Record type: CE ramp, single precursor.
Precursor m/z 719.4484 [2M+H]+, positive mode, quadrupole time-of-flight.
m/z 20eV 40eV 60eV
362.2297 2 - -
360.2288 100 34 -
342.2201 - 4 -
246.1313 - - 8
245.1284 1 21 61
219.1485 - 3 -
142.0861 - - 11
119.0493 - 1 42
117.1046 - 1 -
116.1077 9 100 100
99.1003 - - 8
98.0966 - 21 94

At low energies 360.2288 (C20H30N3O3+) dominates the spectrum; 116.1077 (C6H14NO+) does so at high energies.
Formula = C20H29N3O3
Name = 3-hydroxy-3-methyl-N-[1-(4-methylbenzoyl)piperidin-4-yl]piperidine-1-carboxamide
Smiles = Cc1ccc(C(=O)N2CCC(NC(=O)N3CCCC(C)(O)C3)CC2)cc1
